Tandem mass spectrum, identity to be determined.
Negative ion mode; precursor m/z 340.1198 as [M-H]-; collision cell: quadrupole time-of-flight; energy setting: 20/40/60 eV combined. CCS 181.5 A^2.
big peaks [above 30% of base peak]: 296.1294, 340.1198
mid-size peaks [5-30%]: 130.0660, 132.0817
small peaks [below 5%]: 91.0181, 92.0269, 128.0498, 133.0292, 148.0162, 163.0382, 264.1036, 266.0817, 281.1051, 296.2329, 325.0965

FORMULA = C19H19NO5
SMILES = COc1cccc(C(=O)N2CCCc3c(C(=O)O)cccc32)c1OC
